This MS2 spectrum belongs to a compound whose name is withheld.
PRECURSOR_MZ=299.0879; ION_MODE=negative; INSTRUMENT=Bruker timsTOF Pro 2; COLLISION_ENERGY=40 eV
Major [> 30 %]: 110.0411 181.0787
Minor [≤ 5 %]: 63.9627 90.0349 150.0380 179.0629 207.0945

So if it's [M-H]-, the molecule itself is 299.0879 + 1.0073 = 300.0952 Da.
Searched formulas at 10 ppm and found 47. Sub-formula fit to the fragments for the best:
C13H17FN2O3S +2.6 ppm, 100%
C7H18FN6O2PS +6.1 ppm, 100%
C16H16N2O2S +6.4 ppm, 100%
Coverage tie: C13H17FN2O3S and C16H16N2O2S. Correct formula C13H17FN2O3S, mass error +2.6 ppm, RDBE 6.
Candidate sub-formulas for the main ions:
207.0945 C11H12FN2O-, loss of C2H4O2S
181.0787 C9H10FN2O-, loss of C4H6O2S
110.0411 C6H5FN-, loss of C7H11NO3S
90.0349 C6H4N-, loss of C7H12FNO3S
Possible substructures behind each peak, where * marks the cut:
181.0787 *N(C)CC(=O)Nc1cccc(F)c1
110.0411 *Nc1cccc(F)c1
90.0349 *Nc1cccc(*)c1
The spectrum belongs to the C13H17FN2O3S compound CN(CC(=O)Nc1cccc(F)c1)C1CCS(=O)(=O)C1.
